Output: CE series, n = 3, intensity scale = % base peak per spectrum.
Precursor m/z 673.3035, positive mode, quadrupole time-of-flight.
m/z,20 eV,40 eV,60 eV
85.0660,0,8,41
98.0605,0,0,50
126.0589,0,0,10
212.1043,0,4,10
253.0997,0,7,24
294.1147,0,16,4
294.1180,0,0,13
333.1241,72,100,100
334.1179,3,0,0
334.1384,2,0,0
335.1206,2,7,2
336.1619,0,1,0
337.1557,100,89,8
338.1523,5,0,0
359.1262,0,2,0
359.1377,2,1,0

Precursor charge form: [2M+H]+
Assign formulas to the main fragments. 337.1557 C17H22FN2O4+, 98.0605 C5H8NO+, 85.0660 C5H9O+
Molecular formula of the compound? C17H21FN2O4
Predicted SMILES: CN1CC(C(=O)Nc2cc(F)ccc2OCC2CCCO2)CC1=O
